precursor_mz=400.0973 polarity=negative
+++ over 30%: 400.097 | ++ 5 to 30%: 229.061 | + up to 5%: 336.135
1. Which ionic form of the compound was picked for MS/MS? [M-H]-
2. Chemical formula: C19H19N3O5S
3. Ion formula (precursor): C19H18N3O5S-
4. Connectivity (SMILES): COC(=O)c1ccc(S(=O)(=O)Nc2cc(C)nn2-c2ccccc2)cc1OC
5. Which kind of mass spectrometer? Orbitrap ID-X
6. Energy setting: NCE 20%
